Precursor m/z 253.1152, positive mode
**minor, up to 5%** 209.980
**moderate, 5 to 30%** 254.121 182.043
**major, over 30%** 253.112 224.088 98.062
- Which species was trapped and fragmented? [M+H]+
- Calc. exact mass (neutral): 252.1074
- Formulas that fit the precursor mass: C15H18ClF (-0.7 ppm), C13H14F2N2O (+2.0 ppm), C11H19F2O2P (-4.6 ppm), C12H19ClF2O (-5.3 ppm); 15 CHNOPSFCl formulas within 10 ppm
- Proposed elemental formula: C13H14F2N2O
- Elemental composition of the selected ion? C13H15F2N2O+
- Lost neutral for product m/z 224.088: CH3N
- 2D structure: C1NCCC1C(=O)N1CCc2c(F)cc(F)cc21
- Which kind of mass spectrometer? Bruker timsTOF Pro 2
- Which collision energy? 20 eV
